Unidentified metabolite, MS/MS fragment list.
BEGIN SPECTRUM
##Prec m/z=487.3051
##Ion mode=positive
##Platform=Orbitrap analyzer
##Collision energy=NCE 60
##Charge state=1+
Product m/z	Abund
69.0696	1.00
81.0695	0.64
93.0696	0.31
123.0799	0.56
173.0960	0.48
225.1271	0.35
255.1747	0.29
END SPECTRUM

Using [M+H-2H2O]+, the arithmetic 487.3051 + 35.0139 gives 522.3190 Da for M.
Within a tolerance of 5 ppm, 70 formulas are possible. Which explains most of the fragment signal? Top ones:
C23H39FN10O3 -0.2 ppm, 100%
C29H46O8 -0.6 ppm, 100%
C24H43N8O3P -1.2 ppm, 100%
C30H47FO4S +2.0 ppm, 100%
C30H50O3S2 -2.3 ppm, 100%
Coverage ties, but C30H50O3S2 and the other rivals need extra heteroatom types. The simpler C29H46O8 is right (-0.6 ppm; RDBE 7).
Fragment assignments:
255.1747 C18H23O+, loss of C11H20O5
225.1271 C16H17O+, loss of C13H26O5
173.0960 C12H13O+, loss of C17H30O5
123.0799 C8H11O+, loss of C21H32O5
93.0696 C7H9+, loss of C22H34O6
81.0695 C6H9+, loss of C23H34O6
69.0696 C5H9+, loss of C24H34O6; prenyl cation
Fragments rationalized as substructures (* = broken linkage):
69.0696 *CCC(*)(C)C
Class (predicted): Lipids and lipid-like molecules > Steroids and steroid derivatives
Name: 3-O-Acetyl-20-hydroxyecdysone; Formula: C29H46O8; SMILES: CC(=O)OC1CC2C(=O)C=C3C(CCC4(C)C(C(C)(O)C(O)CCC(C)(C)O)CCC34O)C2(C)CC1O
